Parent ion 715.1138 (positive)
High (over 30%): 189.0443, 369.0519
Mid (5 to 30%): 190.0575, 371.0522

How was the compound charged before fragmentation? [2M+Na]+. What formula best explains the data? C16H12ClFN4O2. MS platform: Bruker timsTOF Pro 2. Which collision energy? 40 eV. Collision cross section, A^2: 233.4.
